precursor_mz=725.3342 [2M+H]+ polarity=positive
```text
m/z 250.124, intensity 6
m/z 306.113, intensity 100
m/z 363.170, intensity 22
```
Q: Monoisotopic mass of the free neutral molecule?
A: 362.1630
Q: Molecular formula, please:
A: C22H22N2O3
Q: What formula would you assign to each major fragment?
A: 363.170 C22H23N2O3+; 306.113 C19H16NO3+; 250.124 C17H16NO+
Q: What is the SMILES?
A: Cc1ccc2c(CC(=O)Nc3cccc(C(=O)NC4CC4)c3)coc2c1C
Q: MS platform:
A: Bruker timsTOF Pro 2
Q: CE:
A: 40 eV
Q: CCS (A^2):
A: 266.0
